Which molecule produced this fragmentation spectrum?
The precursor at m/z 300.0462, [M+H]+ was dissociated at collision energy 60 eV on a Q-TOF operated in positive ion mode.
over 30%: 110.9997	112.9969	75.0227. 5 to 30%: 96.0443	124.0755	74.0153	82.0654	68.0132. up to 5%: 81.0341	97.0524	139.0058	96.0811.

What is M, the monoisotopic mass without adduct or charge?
299.0383
Ion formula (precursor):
C13H15ClNO3S+
Fragment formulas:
110.9997 C6H4Cl+, 96.0443 C5H6NO+, 75.0227 C6H3+
Interpret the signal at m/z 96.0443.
C5H6NO+
Interpret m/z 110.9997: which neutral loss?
C7H11NO3S
Determine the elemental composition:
C13H14ClNO3S
Number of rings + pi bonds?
7
Which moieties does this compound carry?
amide, benzene ring, aryl chloride, alkyne
Structure, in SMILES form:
C#CCCC(=O)NCCS(=O)(=O)c1ccc(Cl)cc1
